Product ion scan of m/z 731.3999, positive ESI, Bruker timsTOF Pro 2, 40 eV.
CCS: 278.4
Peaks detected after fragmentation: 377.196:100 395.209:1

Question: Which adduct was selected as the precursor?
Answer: [2M+Na]+
Question: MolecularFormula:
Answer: C20H26N4O2
